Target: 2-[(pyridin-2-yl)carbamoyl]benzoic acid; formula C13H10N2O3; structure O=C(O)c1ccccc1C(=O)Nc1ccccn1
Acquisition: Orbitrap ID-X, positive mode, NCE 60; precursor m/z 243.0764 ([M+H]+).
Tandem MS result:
149.0230 = 999 C8H5O3+
96.0440 = 928
121.0280 = 659 C7H5O2+
95.0600 = 595 C5H7N2+
65.0382 = 538
78.0334 = 367 C5H4N+
130.0284 = 337 C8H4NO+
121.0391 = 219 C6H5N2O+
93.0331 = 182 C6H5O+
111.0437 = 161
51.0227 = 85
